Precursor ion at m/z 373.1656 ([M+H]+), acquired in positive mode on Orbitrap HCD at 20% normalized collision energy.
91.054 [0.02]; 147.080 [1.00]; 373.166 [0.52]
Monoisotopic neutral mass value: 372.1586
Formulas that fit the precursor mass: C12H18F2N10O2 (+0.3 ppm), C22H20N4O2 (-0.8 ppm), C11H25FN6O5S (-2.1 ppm), C16H25ClF4N2O (-2.2 ppm), C19H26F2O3S (+3.4 ppm); 42 CHNOPSFCl formulas within 5 ppm
Formula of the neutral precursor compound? C22H20N4O2
Proposed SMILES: COc1ccc(C2(c3nc(-c4cccc(-c5ccnn5C)c4)no3)CC2)cc1
Compound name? 5-[1-(4-methoxyphenyl)cyclopropyl]-3-[3-(1-methyl-1H-pyrazol-5-yl)phenyl]-1,2,4-oxadiazole
